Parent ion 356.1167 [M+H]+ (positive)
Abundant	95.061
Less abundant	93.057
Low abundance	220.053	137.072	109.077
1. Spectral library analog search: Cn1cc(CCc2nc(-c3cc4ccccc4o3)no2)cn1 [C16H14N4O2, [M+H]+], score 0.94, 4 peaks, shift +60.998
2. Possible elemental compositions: C19H18ClN3O2 (+1.9 ppm), C15H11F2N9 (-3.2 ppm), C15H16F3N5S (+4.4 ppm); 85 CHNOPSFCl formulas within 10 ppm
3. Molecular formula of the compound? C19H18ClN3O2
4. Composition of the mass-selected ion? C19H19ClN3O2+
5. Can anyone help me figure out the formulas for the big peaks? 220.053 C12H11ClNO+; 137.072 C7H9N2O+; 95.061 C5H7N2+; 93.057 C6H7N+
6. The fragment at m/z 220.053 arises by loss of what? C7H8N2O
7. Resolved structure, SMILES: C(CC(=O)Nc1ccc(Oc2ccccc2Cl)cc1)c1cnn(C)c1
8. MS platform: Bruker timsTOF Pro 2
9. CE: 40 eV
10. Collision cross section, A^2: 197.3
